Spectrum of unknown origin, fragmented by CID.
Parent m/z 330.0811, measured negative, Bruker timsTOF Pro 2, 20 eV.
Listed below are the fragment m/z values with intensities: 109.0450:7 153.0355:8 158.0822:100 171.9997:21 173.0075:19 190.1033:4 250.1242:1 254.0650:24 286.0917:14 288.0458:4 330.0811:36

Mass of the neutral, [M-H]- basis: 330.0811 + 1.0073 = 331.0884 Da
Mass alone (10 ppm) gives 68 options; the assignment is C14H18FNO5S, error -1.8 ppm, RDBE 6.
Peak-by-peak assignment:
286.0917 C13H17FNO3S-, loss of carbon dioxide (CO2)
254.0650 C12H13FNO2S-, loss of C2H4O3
173.0075 C7H6FO2S-, loss of C7H11NO3
171.9997 C7H5FO2S-, loss of C7H12NO3
158.0822 C7H12NO3-, loss of C7H5FO2S
Each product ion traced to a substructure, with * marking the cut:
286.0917 *C1(COC)CCCN1S(=O)(=O)Cc1cccc(F)c1
254.0650 *CC1(*)CCCN1S(=O)(=O)Cc1cccc(F)c1
173.0075 *S(=O)(=O)Cc1cccc(F)c1
171.9997 *S(=O)(=O)Cc1cccc(F)c1
Formula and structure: C14H18FNO5S; COCC1(C(=O)O)CCCN1S(=O)(=O)Cc1cccc(F)c1
Note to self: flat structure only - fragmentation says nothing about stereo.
